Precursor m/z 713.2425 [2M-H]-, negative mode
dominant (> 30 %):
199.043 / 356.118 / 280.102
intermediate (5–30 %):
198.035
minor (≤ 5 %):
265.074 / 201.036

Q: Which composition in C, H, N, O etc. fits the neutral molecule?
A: C16H23NO6S
Q: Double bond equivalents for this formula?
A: 6
Q: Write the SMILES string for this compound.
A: COCC1(C(=O)O)CCCN1S(=O)(=O)c1ccc(OC)c(C)c1C
Q: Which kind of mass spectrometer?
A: Bruker timsTOF Pro 2
Q: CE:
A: 40 eV
Q: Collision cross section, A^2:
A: 247.4
